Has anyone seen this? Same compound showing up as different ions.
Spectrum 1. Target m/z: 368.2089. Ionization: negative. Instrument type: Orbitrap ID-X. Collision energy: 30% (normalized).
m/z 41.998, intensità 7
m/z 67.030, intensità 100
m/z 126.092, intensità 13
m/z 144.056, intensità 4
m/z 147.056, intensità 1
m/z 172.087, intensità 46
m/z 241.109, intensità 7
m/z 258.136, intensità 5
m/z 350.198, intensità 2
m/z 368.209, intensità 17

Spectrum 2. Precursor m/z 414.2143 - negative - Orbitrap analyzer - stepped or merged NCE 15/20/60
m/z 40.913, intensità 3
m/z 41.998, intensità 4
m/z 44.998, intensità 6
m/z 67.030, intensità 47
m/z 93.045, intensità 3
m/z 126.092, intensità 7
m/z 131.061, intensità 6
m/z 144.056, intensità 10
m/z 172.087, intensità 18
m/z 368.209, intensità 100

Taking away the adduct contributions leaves 369.2162 from 368.2089 as [M-H]-; 369.2161 from 414.2143 as [M+HCOO]-.
Question: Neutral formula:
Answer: C20H27N5O2
Question: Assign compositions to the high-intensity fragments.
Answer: from the [M+HCOO]- precursor, 368.209 C20H26N5O2-, 172.087 C10H10N3-, 144.056 C8H6N3-, 126.092 C7H12NO-, 67.030 C3H3N2-
Question: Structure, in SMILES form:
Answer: CC(CC(=O)NCc1cccnc1-n1ccnc1)NC(=O)C1CCCCC1
